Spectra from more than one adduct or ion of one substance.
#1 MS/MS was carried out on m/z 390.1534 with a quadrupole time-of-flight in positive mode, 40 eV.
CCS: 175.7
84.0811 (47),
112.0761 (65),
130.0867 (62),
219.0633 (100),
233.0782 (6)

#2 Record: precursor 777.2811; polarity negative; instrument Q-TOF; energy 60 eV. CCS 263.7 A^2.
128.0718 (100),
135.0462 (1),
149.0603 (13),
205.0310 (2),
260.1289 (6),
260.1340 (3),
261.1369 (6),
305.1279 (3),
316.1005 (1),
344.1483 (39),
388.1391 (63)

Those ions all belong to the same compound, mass 389.1461 from 390.1534 as [M+H]+, 389.1442 from 777.2811 as [2M-H]-.
FORMULA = C18H22F3NO5
FRAGMENTS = from the [M+H]+ precursor, 233.0782 C11H12F3O2+; 219.0633 C10H10F3O2+; 130.0867 C6H12NO2+; 112.0761 C6H10NO+; 84.0811 C5H10N+
SMILES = COc1cc(CCC(=O)N2CCCC(C(=O)O)C2)ccc1OCC(F)(F)F
